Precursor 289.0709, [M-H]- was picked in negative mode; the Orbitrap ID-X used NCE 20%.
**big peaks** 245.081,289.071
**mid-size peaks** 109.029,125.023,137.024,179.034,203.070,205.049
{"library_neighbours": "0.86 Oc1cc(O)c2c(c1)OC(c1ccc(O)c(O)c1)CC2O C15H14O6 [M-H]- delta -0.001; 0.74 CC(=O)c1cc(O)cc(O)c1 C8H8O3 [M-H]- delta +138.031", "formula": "C15H14O6", "precursor_ion": "C15H13O6-", "class": "Phenylpropanoids and polyketides > Flavonoids > Flavans", "smiles": "Oc1cc(O)c2c(c1)OC(c1ccc(O)c(O)c1)C(O)C2"}
